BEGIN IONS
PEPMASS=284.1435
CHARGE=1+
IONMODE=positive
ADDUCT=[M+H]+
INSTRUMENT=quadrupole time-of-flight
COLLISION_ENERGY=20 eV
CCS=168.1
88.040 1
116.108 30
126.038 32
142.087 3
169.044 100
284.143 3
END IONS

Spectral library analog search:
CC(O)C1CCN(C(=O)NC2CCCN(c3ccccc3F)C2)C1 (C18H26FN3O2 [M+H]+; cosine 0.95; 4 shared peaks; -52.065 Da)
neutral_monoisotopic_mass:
283.1354
Formulas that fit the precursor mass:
C21H17N (+0.4 ppm), C10H22FN3O3S (-1.3 ppm), C13H21N3O2S (+2.7 ppm), C11H23FNO4P (+4.8 ppm); 19 CHNOPSFCl formulas within 10 ppm
Which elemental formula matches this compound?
C13H21N3O2S
Main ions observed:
169.044 C7H9N2OS+, 126.038 C6H8NS+, 116.108 C6H14NO+
Structure, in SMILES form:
CCc1cnc(CNC(=O)N2CCOCC2CC)s1
